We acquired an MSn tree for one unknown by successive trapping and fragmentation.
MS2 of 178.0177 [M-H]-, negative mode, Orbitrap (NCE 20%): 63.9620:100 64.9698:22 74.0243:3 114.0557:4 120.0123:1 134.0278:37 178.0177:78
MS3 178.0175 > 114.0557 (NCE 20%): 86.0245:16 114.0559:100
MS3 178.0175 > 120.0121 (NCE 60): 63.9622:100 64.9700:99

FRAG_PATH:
C5H8NO4S- -(O2S)-> C5H8NO2-
C5H8NO4S- -(C2H2O2)-> C3H6NO2S-
FORMULA	C5H9NO4S
SMILES	C(=O)(O)CN1CCCS1(=O)=O
